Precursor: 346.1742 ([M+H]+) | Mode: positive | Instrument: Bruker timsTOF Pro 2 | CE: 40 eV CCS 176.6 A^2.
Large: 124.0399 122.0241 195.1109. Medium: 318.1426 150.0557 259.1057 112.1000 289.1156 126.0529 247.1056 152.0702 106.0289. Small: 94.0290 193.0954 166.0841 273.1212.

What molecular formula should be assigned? C16H22F3N3O2. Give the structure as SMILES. c1nc(OCC)ccc1C(=O)N1CCN(CC(F)(F)F)CC(C)C1. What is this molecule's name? 1-(6-ethoxypyridine-3-carbonyl)-6-methyl-4-(2,2,2-trifluoroethyl)-1,4-diazepane.
